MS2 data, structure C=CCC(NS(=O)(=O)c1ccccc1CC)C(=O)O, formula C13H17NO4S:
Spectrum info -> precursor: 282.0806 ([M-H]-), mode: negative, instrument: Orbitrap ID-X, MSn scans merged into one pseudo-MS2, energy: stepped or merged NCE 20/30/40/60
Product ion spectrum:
large (30-100%) | 63.9623; 78.9734; 184.0438
medium (5-30%) | 61.9705; 77.9655; 79.9812; 169.0326; 282.0798
small (0-5%) | 120.0821
